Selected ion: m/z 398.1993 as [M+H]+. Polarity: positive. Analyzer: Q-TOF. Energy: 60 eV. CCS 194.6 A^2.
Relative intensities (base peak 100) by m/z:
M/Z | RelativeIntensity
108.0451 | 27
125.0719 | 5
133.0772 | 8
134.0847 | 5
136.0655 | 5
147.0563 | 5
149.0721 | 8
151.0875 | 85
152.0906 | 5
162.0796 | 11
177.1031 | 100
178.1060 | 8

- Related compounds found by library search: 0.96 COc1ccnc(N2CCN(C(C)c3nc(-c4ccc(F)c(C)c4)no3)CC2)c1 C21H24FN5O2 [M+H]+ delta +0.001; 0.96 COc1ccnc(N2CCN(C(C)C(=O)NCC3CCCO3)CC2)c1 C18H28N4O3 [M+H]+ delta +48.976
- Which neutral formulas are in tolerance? C21H24FN5O2 (+1.6 ppm), C14H32N5O4PS (+1.9 ppm), C13H28F5N5OS (-3.6 ppm), C18H30F3NO3S (+5.5 ppm); 68 CHNOPSFCl formulas within 10 ppm
- MolecularFormula: C21H24FN5O2
- Write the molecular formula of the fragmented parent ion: C21H25FN5O2+
- Functional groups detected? methoxy, tertiary amine, benzene ring, pyridine, piperazine, aryl fluoride
- Which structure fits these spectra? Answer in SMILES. COc1ccnc(N2CCN(C(C)c3nc(-c4ccc(C)c(F)c4)no3)CC2)c1
